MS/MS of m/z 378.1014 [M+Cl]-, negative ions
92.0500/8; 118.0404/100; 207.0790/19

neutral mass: 343.1321
candidate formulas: C21H17N3O2 (-0.2 ppm), C13H27ClFN3S2 (+0.3 ppm), C12H19FN7O2P (-0.6 ppm), C18H21ClF3N (+1.6 ppm), C14H14FN9O (+4.3 ppm); 30 CHNOPSFCl formulas within 5 ppm
formula: C21H17N3O2
fragments: 92.0500 C6H6N-
smiles: c1cc(NCc2ccc3c(c2)OCO3)cc(-c2nc3ccccc3[nH]2)c1
instrument: Orbitrap ID-X
collision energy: NCE 60
